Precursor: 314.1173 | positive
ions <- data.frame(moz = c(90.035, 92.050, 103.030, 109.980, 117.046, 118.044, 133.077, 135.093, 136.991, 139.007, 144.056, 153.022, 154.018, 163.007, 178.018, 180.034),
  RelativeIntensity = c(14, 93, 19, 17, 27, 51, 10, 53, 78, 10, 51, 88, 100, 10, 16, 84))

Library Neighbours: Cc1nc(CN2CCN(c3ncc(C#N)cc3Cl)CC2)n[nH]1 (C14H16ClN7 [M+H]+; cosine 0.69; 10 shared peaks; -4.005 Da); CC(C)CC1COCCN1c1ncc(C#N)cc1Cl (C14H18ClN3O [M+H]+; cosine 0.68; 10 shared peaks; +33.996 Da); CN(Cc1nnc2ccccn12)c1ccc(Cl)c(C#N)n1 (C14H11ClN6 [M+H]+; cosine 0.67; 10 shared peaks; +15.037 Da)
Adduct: [M+H]+
Formula: C16H16ClN5
Fragments: 180.034 C8H7ClN3+; 154.018 C6H5ClN3+; 153.022 C7H6ClN2+; 144.056 C8H6N3+; 136.991 C6H2ClN2+; 117.046 C7H5N2+; 103.030 C6H3N2+; 92.050 C6H6N+
Groups: nitrile, pyridine, piperazine, aryl chloride
Smiles: Cc1ccnc(N2CCN(c3ncc(C#N)cc3Cl)CC2)c1
Name: 5-chloro-6-[4-(4-methylpyridin-2-yl)piperazin-1-yl]pyridine-3-carbonitrile
Instrument: Bruker timsTOF Pro 2
Collision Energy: 60 eV
Ccs: 178.5
